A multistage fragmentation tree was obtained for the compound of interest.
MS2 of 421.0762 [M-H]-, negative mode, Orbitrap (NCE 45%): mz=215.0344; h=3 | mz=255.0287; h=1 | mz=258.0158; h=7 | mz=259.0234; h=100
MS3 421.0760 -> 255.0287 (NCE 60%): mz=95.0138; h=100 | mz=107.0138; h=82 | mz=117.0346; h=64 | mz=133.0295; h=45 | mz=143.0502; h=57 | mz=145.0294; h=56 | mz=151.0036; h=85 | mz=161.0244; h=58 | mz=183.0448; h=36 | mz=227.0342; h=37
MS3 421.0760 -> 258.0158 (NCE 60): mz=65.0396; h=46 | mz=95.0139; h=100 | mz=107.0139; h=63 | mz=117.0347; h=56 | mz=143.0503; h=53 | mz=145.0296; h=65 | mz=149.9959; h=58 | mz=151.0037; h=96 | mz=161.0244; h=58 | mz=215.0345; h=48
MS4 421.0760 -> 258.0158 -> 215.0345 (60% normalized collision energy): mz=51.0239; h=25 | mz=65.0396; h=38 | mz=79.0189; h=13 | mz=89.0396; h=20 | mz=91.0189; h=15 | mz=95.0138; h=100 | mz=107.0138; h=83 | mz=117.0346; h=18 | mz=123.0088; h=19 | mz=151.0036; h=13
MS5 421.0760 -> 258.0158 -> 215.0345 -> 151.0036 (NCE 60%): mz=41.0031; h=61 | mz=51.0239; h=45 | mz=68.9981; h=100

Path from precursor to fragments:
C19H17O11- -(C5H10O6)-> C14H7O5-
C19H17O11- -(C6H11O5)-> C13H6O6-
formula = C19H18O11
class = 1-benzopyrans
smiles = O=c1c2c(O)cc(OC3OC(CO)C(O)C(O)C3O)cc2oc2c(O)ccc(O)c12
